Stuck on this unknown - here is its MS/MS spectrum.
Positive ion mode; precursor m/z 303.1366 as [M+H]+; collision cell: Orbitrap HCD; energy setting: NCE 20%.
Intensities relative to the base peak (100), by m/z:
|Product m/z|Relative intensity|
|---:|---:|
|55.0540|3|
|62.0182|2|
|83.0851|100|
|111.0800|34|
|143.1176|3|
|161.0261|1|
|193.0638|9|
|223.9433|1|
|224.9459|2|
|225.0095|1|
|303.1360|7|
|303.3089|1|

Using [M+H]+, the arithmetic 303.1366 - 1.0073 gives 302.1293 Da for M.
Mass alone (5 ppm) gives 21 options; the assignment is C13H22N2O4S, error -2.3 ppm, RDBE 4.
Explained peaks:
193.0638 C6H13N2O3S+, loss of C7H10O
143.1176 C7H15N2O+, loss of C6H8O3S
111.0800 C7H11O+, loss of C6H12N2O3S
83.0851 C6H11+, loss of C7H12N2O4S
The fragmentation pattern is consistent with O=C(CC1CCS(=O)(=O)C1)NNC(=O)C1CCCCC1, formula C13H22N2O4S.
